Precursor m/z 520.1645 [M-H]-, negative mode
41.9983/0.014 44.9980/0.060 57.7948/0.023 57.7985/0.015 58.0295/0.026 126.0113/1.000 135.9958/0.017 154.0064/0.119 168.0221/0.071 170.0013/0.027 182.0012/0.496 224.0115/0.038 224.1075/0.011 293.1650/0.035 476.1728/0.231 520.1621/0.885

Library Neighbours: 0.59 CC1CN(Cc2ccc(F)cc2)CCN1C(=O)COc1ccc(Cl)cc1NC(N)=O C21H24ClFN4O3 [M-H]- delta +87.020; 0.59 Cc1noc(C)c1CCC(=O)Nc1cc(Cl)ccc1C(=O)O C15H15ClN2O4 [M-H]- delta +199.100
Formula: C28H28ClN3O5
Fragments: 476.1728 C27H27ClN3O3-, 182.0012 C8H5ClNO2-, 168.0221 C8H7ClNO-, 154.0064 C7H5ClNO-, 126.0113 C6H5ClN-
Neutral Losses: CO2 (carbon dioxide) to 476.1728
Groups: carboxylic acid, amide, tertiary amine, benzene ring, piperazine, aryl chloride
Smiles: O=C(COCC(=O)N1CCN(C(c2ccccc2)c2ccccc2)CC1)Nc1ccc(Cl)cc1C(=O)O
Instrument: Orbitrap ID-X, MSn scans merged into one pseudo-MS2
Collision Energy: NCE 20/30/40/45/60 merged
